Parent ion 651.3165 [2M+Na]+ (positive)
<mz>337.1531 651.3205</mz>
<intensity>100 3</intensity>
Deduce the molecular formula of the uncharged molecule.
C18H22N2O3
Instrument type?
Bruker timsTOF Pro 2
Collision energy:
20 eV
CCS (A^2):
245.9
